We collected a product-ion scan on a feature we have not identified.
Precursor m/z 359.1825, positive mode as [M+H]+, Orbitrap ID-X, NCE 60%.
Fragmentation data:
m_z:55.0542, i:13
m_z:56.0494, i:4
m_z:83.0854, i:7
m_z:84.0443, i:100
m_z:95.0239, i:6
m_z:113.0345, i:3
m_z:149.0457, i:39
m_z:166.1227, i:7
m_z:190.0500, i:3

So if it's [M+H]+, the molecule itself is 359.1825 - 1.0073 = 358.1752 Da.
5 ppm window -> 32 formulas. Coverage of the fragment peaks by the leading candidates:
C17H22N6O3 -0.3 ppm, 100%
C17H30N2O2S2 +1.0 ppm, 98%
C11H23N10O2P +2.6 ppm, 98%
C14H23FN6O4 -3.5 ppm, 98%
The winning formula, C17H22N6O3, shows a -0.3 ppm deviation and RDBE 10.
Main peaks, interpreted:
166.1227 C10H16NO+, loss of C7H7N5O2
149.0457 C6H5N4O+, loss of C11H18N2O2
95.0239 C4H3N2O+, loss of C13H20N4O2
84.0443 C4H6NO+, loss of C13H17N5O2
83.0854 C6H11+, loss of C11H12N6O3
56.0494 C3H6N+, loss of C14H17N5O3
55.0542 C4H7+, loss of C13H16N6O3
Assign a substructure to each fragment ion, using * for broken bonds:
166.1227 *C1CC(=O)N(C2CCCCC2)C1
149.0457 *Cn1ncn2nccc2c1=O
95.0239 *NC1CC(=O)N(*)C1
84.0443 *C1CC(=O)N(*)C1
Assigned: N-(1-cyclohexyl-5-oxopyrrolidin-3-yl)-2-{4-oxo-4H,5H-pyrazolo[1,5-d][1,2,4]triazin-5-yl}acetamide / C17H22N6O3 / O=c1c2ccnn2cnn1CC(=O)NC1CC(=O)N(C2CCCCC2)C1
Positional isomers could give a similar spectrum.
